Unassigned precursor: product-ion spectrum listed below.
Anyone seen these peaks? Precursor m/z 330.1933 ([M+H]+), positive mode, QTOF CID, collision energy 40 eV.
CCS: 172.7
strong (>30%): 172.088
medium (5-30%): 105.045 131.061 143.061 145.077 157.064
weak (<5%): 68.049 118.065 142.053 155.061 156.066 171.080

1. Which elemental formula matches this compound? C17H23N5O2
2. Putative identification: 2-(3-hydroxy-1-{[1-methyl-3-(pyridin-3-yl)-1H-pyrazol-4-yl]methyl}piperidin-3-yl)acetamide
3. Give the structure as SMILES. Cn1cc(CN2CCCC(O)(CC(N)=O)C2)c(-c2cccnc2)n1
